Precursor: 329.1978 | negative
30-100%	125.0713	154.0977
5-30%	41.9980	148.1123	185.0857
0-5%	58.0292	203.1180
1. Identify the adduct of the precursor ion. [M-H]-
2. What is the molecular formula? C18H26N4O2
3. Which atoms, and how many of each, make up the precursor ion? C18H25N4O2-
4. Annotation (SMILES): CC(C)(C)c1ccc(NC(=O)N2CC(N3CCNC(=O)C3)C2)cc1
5. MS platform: Orbitrap ID-X
6. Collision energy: NCE 45
